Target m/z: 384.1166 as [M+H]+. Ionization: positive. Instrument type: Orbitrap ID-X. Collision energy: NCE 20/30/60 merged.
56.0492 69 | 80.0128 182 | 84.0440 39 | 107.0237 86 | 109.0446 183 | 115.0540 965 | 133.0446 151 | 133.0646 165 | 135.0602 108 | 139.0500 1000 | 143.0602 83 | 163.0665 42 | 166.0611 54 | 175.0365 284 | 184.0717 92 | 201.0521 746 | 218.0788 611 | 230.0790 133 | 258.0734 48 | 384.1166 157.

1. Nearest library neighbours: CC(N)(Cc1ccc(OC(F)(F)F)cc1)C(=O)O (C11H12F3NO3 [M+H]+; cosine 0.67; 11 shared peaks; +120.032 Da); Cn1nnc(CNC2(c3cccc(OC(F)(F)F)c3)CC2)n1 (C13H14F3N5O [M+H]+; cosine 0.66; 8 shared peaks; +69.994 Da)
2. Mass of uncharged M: 383.1093
3. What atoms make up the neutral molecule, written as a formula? C17H16F3N3O4
4. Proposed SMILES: O=C(Cn1cc(C(=O)OC)cn1)NC1(c2ccc(OC(F)(F)F)cc2)CC1
